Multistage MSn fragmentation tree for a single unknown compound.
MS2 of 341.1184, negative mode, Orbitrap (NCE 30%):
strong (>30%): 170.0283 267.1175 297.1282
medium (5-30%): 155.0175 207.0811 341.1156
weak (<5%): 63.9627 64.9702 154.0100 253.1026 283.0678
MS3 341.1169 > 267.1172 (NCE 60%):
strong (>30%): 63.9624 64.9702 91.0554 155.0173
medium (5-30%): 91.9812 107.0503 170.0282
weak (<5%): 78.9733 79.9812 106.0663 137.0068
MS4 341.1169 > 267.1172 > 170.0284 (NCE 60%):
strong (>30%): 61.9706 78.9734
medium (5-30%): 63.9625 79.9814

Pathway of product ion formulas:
C15H21N2O5S- -(C2H2O3)-> C13H19N2O2S- -(C6H11N)-> C7H8NO2S-
adduct: [M-H]-
formula: C15H22N2O5S
smiles: OC(=O)c1ccc(S(=O)(=O)NCCN2CCCOCC2)c(C)c1
